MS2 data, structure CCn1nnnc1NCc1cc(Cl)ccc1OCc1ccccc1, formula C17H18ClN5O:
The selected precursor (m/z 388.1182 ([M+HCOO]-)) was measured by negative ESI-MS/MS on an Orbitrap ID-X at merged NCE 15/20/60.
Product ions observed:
S (30-100%) at m/z 42.009	342.112 [C17H17ClN5O-].
M (5-30%) at m/z 44.998.
